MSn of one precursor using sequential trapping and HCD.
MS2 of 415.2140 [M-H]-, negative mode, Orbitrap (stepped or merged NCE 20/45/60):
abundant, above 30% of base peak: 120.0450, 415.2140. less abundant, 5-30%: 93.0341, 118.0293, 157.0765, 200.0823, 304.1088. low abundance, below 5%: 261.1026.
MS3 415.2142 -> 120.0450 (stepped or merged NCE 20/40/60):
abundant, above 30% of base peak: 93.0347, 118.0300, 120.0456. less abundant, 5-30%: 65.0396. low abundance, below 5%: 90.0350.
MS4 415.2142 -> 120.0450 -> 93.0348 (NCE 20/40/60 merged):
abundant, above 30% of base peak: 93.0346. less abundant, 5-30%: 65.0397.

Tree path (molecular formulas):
C25H27N4O2- -(C18H21N3O)-> C7H6NO- -(CHN)-> C6H5O-
FORMULA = C25H28N4O2
SMILES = Cc1[nH]c(-c2ccccc2)nc1C(=O)NC1CC2(CCN(C)CC2)Oc2ccccc21
